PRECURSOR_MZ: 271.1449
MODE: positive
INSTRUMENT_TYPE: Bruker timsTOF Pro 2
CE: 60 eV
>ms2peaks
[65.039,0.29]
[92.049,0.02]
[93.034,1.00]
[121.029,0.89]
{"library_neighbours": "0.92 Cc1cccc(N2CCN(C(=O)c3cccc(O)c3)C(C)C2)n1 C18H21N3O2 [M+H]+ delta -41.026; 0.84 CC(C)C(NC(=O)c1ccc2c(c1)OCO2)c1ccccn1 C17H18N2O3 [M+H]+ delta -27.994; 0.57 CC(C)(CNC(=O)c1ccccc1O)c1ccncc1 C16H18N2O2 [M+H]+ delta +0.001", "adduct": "[M+H]+", "formula": "C16H18N2O2", "smiles": "CC(C)Oc1ccc(C(=O)NCc2ccccn2)cc1", "name": "4-(propan-2-yloxy)-N-[(pyridin-2-yl)methyl]benzamide"}
